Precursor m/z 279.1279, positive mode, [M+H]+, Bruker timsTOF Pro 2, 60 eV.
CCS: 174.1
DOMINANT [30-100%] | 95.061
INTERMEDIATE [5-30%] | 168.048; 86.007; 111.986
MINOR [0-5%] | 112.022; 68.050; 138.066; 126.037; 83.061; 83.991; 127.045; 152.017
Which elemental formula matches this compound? C13H18N4OS
Which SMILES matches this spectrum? N(Cc1ccnn1C)C(=O)c1csc(C(C)(C)C)n1
